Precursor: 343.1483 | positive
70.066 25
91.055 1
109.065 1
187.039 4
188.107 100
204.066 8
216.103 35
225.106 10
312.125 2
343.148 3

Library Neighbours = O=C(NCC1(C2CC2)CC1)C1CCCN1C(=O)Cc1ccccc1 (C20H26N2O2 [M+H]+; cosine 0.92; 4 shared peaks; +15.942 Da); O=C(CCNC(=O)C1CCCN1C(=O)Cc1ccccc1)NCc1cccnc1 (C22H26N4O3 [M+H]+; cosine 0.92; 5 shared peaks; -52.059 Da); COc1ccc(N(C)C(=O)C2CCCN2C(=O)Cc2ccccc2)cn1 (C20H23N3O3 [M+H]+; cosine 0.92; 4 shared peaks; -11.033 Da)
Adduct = [M+H]+
Formula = C19H22N2O2S
Precursor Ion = C19H23N2O2S+
Diagnostic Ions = 70.066 = pyrrolinium (proline/pyrrolidine immonium)
Name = 1-(2-phenylacetyl)-N-[2-(thiophen-2-yl)ethyl]pyrrolidine-2-carboxamide
Smiles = O=C(NCCc1cccs1)C1CCCN1C(=O)Cc1ccccc1
Instrument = Bruker timsTOF Pro 2
Collision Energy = 20 eV
Ccs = 180.0
